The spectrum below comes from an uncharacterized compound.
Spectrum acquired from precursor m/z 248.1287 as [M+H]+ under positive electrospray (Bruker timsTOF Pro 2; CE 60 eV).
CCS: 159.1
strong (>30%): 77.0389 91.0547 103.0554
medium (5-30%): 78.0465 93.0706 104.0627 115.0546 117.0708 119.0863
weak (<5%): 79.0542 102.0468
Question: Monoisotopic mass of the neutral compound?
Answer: 247.1208
Question: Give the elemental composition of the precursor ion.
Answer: C14H18NO3+
Question: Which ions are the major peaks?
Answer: 117.0708 C9H9+; 115.0546 C9H7+; 103.0554 C8H7+; 91.0547 C7H7+; 77.0389 C6H5+
Question: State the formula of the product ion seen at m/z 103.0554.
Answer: C8H7+
Question: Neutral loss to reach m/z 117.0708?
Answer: C5H9NO3
Question: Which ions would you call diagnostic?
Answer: 91.0547 = benzyl/tropylium, 77.0389 = phenyl
Question: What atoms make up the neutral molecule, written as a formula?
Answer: C14H17NO3
Question: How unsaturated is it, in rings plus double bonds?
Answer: 7
Question: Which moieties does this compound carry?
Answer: carboxylic acid; amide; benzene ring
Question: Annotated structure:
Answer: Cc1ccc(CCNC(=O)C2CC2C(=O)O)cc1
Question: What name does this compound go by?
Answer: 2-{[2-(4-methylphenyl)ethyl]carbamoyl}cyclopropane-1-carboxylic acid
